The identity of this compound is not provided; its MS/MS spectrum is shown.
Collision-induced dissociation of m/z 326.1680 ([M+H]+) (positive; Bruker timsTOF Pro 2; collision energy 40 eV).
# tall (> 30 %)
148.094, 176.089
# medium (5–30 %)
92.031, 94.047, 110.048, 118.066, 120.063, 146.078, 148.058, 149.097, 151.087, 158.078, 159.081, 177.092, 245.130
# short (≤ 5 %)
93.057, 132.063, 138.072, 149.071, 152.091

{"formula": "C16H21F2N3O2", "smiles": "CC1CN(C(=O)C2CCN(CC(F)F)CC2)c2cccnc2O1"}
